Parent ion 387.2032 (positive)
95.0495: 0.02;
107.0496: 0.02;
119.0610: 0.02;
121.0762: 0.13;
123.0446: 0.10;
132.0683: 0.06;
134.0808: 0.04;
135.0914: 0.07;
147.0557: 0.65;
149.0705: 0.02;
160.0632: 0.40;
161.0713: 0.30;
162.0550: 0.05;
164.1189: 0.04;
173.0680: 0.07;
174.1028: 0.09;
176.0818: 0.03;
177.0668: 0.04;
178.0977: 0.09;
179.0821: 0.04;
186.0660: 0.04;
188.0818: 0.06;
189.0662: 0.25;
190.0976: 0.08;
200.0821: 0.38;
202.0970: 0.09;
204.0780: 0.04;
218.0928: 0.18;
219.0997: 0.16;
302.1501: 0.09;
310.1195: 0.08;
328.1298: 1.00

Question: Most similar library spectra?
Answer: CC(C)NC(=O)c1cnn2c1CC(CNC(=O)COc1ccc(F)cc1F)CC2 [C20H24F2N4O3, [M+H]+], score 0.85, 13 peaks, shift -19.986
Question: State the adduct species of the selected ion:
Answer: [M+H]+
Question: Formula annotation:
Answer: C20H26N4O4
Question: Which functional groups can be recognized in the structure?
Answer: amide; phenol; benzene ring; pyrazole
Question: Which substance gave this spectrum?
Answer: 5-{[2-(4-hydroxyphenoxy)acetamido]methyl}-N-(propan-2-yl)-4H,5H,6H,7H-pyrazolo[1,5-a]pyridine-3-carboxamide
Question: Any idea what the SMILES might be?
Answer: CC(C)NC(=O)c1cnn2c1CC(CNC(=O)COc1ccc(O)cc1)CC2
Question: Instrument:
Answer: Bruker timsTOF Pro 2
Question: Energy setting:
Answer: 40 eV
Question: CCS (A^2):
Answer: 200.5
